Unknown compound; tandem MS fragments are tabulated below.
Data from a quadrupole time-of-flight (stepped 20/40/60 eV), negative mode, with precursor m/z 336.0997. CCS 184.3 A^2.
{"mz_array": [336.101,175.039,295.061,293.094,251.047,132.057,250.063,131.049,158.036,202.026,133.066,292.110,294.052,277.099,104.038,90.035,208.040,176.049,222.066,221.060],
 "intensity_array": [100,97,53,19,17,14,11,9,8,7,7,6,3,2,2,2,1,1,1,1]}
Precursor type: [M-H]-
Assign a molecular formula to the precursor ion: C18H14N3O4-
Deduce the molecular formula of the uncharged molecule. C18H15N3O4
Structure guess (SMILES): C=CCOc1ccc(C(=O)Nc2cccc(-c3noc(=O)[nH]3)c2)cc1
